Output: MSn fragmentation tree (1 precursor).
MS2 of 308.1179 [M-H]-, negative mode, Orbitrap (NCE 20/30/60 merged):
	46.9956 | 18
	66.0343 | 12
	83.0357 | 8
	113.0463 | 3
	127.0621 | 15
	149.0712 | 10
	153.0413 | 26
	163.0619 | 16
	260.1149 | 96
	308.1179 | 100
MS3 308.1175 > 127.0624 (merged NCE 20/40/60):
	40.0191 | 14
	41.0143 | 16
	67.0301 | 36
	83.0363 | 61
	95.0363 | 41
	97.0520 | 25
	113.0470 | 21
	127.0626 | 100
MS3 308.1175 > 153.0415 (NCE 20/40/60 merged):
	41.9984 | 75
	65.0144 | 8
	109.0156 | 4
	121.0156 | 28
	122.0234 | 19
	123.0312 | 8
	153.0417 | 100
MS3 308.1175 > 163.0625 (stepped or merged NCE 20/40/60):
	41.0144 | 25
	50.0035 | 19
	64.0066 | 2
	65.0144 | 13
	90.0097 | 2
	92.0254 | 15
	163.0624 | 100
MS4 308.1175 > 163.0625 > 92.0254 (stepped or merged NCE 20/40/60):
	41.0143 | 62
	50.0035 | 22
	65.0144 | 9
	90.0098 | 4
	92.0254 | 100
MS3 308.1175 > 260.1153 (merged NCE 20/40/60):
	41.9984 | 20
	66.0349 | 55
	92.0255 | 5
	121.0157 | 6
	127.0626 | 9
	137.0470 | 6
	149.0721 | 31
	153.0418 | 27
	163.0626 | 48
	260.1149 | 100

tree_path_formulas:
C13H18N5O2S- -(C9H11NOS)-> C4H7N4O-
C13H18N5O2S- -(C8H13NS)-> C5H5N4O2-
C13H18N5O2S- -(C6H11NOS)-> C7H7N4O- -(C3H5NO)-> C4H2N3-
C13H18N5O2S- -(CH4S)-> C12H14N5O2-
formula: C13H19N5O2S
smiles: COCc1nc(NC(=O)C(CCSC)n2cccc2)n[nH]1
